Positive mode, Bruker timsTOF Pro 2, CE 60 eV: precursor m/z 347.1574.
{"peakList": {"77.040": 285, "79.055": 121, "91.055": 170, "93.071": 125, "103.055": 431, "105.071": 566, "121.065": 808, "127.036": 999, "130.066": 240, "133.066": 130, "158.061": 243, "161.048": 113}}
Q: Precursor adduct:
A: [M+H]+
Q: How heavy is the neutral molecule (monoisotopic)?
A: 346.1493
Q: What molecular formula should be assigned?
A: C19H20F2N2O2
Q: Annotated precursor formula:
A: C19H21F2N2O2+
Q: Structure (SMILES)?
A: CC(Cc1c(F)cccc1F)NC(=O)N1CCc2ccc(O)cc2C1
